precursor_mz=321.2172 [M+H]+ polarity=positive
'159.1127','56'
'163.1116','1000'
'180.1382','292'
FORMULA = C18H28N2O3
FRAGMENTS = 180.1382 C11H18NO+; 163.1116 C11H15O+; 159.1127 C7H15N2O2+
SMILES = C1C(NC(=O)NC2CCC(O)CC2)c2cc(C)oc2CC1(C)C
INSTRUMENT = Orbitrap ID-X
COLLISION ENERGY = 20% (normalized)
